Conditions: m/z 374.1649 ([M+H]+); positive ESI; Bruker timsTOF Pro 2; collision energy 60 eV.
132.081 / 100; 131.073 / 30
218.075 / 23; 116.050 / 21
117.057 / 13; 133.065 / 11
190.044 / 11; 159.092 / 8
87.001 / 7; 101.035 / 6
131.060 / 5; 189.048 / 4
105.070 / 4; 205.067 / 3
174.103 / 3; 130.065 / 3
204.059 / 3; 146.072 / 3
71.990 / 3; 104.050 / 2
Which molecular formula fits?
C18H23N5O2S
Q: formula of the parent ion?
C18H24N5O2S+
Assigned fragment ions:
218.075 C11H12N3S+; 190.044 C9H8N3S+; 189.048 C10H9N2S+; 174.103 C10H12N3+; 105.070 C8H9+; 101.035 C3H5N2O2+; 87.001 C2H3N2S+
Rings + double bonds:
10
What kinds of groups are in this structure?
amide; imide; urea; thioether; benzene ring
Annotation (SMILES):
c1cc(CC)ccc1-c1nnc(SCC(=O)NC(=O)NC2CCCC2)[nH]1
Which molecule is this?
1-cyclopentyl-3-(2-{[5-(4-ethylphenyl)-4H-1,2,4-triazol-3-yl]sulfanyl}acetyl)urea
